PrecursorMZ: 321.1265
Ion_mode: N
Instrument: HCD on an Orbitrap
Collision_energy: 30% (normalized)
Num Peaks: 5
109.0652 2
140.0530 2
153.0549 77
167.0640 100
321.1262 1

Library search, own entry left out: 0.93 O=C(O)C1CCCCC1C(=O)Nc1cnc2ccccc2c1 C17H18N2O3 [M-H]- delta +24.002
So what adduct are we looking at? [M-H]-
Formula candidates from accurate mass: C17H23O4P (+1.2 ppm), C19H18F4 (-2.1 ppm), C16H22N2O3S (-4.2 ppm); 24 CHNOPSFCl formulas within 5 ppm
Best-fit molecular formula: C16H22N2O3S
What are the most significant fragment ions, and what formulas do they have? 167.0640 C8H11N2S-, 153.0549 C8H9O3-
Connectivity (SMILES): C1(C(=O)Nc2nc3c(s2)CC(C)CC3)CCCCC1C(=O)O
